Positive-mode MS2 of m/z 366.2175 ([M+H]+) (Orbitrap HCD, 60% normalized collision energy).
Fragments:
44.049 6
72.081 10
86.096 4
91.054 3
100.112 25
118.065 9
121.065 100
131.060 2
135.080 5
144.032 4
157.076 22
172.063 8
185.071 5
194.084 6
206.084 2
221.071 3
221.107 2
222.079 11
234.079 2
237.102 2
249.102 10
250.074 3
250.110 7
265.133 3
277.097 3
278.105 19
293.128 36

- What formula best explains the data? C22H27N3O2
- Compound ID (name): Caroverine
- Output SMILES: CCN(CC)CCn1c(=O)c(Cc2ccc(OC)cc2)nc2ccccc21
